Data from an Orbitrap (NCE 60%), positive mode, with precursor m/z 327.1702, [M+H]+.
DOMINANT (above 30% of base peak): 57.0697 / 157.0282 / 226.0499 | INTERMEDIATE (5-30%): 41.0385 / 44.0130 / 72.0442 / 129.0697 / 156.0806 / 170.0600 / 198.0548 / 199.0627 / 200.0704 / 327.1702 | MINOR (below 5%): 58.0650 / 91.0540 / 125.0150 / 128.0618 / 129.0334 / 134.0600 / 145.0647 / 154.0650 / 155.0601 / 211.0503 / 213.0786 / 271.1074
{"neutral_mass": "326.1630", "formula": "C19H22N2O3", "name": "N-BUTYL-N-ETHYL-1-METHYL-4-OXO-1H,4H-CHROMENO[4,3-B]PYRROLE-2-CARBOXAMIDE", "smiles": "CCCCN(CC)C(=O)c1cc2c(=O)oc3ccccc3c2n1C"}
